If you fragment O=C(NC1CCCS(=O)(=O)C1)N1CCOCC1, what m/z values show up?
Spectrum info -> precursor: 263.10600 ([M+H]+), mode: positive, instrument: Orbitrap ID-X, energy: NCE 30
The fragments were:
133.03136 ... 0.02
121.06439 ... 0.09
114.05453 ... 1.00
88.07527 ... 0.49
70.02838 ... 0.23
